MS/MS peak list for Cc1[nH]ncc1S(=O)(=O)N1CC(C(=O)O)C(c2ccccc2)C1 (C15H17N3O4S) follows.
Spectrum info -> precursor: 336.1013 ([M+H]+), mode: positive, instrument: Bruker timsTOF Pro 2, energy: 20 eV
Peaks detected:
336.1026 | 24 [C15H18N3O4S+]
318.0913 | 100 [C15H16N3O3S+]
236.0382 | 12 [C11H10NO3S+]
226.0540 | 2 [C10H12NO3S+]
208.0429 | 37 [C10H10NO2S+]
192.1022 | 4 [C11H14NO2+]
190.0319 | 3 [C10H8NOS+]
174.0919 | 63 [C11H12NO+]
174.0339 | 4
172.0763 | 17 [C11H10NO+]
146.0976 | 3 [C10H12N+]
145.0655 | 8 [C10H9O+]
145.0072 | 39 [C4H5N2O2S+]
129.0706 | 3 [C10H9+]
83.0612 | 8 [C4H7N2+]
